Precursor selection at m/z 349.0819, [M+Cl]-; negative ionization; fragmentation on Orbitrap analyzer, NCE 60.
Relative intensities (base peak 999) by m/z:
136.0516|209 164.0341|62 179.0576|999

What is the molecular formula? C14H14N6O3
Exercise: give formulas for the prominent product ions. 179.0576 C7H7N4O2-
In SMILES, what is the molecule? Cn1c(=O)c2c(ncn2CC(=O)Nc2ccncc2)n(C)c1=O
